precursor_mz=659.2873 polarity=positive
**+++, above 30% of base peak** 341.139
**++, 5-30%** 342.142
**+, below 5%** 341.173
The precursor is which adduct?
[2M+Na]+
What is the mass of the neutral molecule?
318.1492
What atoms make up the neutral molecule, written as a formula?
C16H19FN4O2
Looking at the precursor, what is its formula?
C32H38F2N8NaO4+
Label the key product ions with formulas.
341.139 C16H19FN4NaO2+
Instrument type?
Bruker timsTOF Pro 2
Collision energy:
20 eV
Collision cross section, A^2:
244.4
